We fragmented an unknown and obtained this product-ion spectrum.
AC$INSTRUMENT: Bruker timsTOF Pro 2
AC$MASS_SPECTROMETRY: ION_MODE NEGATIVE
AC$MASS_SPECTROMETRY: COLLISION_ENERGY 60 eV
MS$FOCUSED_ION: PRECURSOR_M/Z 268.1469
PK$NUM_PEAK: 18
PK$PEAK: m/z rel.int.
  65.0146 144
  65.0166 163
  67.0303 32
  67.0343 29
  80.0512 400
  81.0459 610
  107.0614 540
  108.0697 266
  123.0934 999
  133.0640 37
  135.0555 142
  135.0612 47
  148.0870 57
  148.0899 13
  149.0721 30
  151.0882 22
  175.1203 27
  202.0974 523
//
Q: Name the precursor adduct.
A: [M-H]-
Q: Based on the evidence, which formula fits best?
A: C13H20FN3O2
Q: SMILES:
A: CC(C)(C)c1cc(C(=O)N2CC(F)CC2CO)[nH]n1
